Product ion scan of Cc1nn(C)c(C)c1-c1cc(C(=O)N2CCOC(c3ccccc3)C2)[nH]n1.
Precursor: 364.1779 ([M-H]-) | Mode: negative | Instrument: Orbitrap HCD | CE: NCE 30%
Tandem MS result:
strong (>30%): 175.098 [C9H11N4-] 219.088
medium (5-30%): 119.050 [C8H7O-] 364.178 [C20H22N5O2-] 244.120 [C12H14N5O-] 41.998 [CNO-] 86.024 [C3H4NO2-] 66.034 [C4H4N-]
